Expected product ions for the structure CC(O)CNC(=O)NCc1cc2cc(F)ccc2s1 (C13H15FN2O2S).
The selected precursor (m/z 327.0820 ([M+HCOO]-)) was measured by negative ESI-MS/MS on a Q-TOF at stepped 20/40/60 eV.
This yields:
100.041 <0.14>; 151.002 <0.35>; 180.029 <0.13>; 281.076 <1.00>
Collision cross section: 176.6
